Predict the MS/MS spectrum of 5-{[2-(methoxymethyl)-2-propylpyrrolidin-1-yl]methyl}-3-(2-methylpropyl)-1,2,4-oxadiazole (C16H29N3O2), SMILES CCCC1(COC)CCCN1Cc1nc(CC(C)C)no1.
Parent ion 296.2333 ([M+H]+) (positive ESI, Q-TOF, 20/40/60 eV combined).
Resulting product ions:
-----
pico 170.1546 intens. 100
pico 138.1284 intens. 23
pico 128.1076 intens. 11
pico 140.1440 intens. 7
pico 296.2335 intens. 4
pico 96.0813 intens. 4
pico 113.0968 intens. 3
pico 109.0888 intens. 2
-----
Ion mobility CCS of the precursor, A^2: 175.2
